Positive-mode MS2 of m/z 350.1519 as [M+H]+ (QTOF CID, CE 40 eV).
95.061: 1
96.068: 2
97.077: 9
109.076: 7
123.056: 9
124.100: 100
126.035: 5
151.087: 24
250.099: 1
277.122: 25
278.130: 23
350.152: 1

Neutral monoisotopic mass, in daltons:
349.1438
Write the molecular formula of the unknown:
C17H20FN3O4
Assign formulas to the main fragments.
278.130 C14H17FN3O2+, 151.087 C8H11N2O+, 126.035 C6H5FNO+, 124.100 C7H12N2+, 123.056 C6H7N2O+, 109.076 C6H9N2+, 97.077 C5H9N2+
SMILES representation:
c1(C)c(C(=O)Nc2ccc(OC(C)C(=O)O)c(F)c2)c(C)nn1CC
